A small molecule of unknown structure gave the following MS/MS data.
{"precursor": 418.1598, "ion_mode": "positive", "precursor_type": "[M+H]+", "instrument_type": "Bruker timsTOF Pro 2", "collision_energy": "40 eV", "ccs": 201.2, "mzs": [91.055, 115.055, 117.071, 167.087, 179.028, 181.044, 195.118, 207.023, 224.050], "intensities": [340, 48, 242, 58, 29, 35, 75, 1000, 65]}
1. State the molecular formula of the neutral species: C24H23N3O2S
2. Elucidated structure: c1cccc(C(C)(CNC(=O)c2sc3ncn(C)c(=O)c3c2C)c2ccccc2)c1
3. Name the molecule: N-(2,2-diphenylpropyl)-3,5-dimethyl-4-oxo-3H,4H-thieno[2,3-d]pyrimidine-6-carboxamide
